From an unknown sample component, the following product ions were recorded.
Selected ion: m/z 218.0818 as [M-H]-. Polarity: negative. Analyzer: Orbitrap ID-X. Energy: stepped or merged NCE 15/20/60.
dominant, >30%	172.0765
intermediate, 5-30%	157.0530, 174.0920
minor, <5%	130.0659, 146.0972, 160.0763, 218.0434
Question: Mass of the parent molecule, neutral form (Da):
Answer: 219.0895
Question: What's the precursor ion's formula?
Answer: C12H12NO3-
Question: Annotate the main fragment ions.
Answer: 174.0920 C11H12NO-, 172.0765 C11H10NO-, 157.0530 C10H7NO-, 146.0972 C10H12N-
Question: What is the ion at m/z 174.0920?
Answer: C11H12NO-
Question: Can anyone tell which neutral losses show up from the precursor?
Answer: CO2 (carbon dioxide) to 174.0920; CH2O2 (formic acid (or H2O + CO)) to 172.0765
Question: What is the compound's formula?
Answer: C12H13NO3
Question: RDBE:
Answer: 7
Question: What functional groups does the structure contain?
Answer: carboxylic acid; lactam; benzene ring
Question: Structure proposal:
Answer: CN1C(=O)CC(C)(C(=O)O)c2ccccc21
